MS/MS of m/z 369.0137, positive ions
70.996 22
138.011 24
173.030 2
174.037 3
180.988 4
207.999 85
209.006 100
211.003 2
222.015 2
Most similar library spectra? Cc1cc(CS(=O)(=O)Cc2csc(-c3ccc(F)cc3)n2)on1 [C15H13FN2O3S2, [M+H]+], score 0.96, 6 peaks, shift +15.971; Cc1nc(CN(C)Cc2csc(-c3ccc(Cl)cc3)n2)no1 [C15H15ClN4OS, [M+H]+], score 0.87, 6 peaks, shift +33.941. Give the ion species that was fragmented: [M+H]+. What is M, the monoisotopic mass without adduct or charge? 368.0056. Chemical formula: C15H13ClN2O3S2. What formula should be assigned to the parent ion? C15H14ClN2O3S2+. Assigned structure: Cc1cc(CS(=O)(=O)Cc2csc(-c3ccccc3Cl)n2)on1. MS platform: Bruker timsTOF Pro 2. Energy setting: 40 eV. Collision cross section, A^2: 172.7.
